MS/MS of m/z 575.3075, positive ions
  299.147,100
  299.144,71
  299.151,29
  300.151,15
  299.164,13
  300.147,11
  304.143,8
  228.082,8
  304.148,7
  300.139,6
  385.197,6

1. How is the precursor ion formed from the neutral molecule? [2M+Na]+
2. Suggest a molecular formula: C14H20N4O2
3. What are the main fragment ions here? 299.147 C14H20N4NaO2+
4. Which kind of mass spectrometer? Bruker timsTOF Pro 2
5. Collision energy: 40 eV
6. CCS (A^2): 236.4
